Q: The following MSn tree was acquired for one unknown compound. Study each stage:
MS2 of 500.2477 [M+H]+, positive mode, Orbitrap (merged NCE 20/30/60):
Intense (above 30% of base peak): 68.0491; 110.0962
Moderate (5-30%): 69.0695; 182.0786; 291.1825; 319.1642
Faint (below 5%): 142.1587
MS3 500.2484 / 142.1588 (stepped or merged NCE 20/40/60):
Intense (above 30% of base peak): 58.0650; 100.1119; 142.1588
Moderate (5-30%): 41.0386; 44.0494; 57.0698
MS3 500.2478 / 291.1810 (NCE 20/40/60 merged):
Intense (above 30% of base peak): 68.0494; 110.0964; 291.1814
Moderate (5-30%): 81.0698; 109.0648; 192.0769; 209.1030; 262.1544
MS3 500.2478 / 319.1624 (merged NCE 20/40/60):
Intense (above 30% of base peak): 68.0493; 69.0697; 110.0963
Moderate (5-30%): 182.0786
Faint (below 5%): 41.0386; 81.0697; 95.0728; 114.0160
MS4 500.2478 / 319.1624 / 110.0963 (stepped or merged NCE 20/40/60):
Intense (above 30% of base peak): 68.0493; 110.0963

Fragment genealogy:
C23H33F3N5O4+, minus C8H10F3NO2 gives C15H23N4O2+
C23H33F3N5O4+, minus C8H11N3O2 gives C15H22F3N2O2+, minus C8H10F3NO2 gives C7H12N+
Q: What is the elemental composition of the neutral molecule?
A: C23H32F3N5O4
Q: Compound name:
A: Nirmatrelvir
Q: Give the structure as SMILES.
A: CC(C)(C)C(NC(=O)C(F)(F)F)C(=O)N1CC2C(C1C(=O)NC(C#N)CC1CCNC1=O)C2(C)C
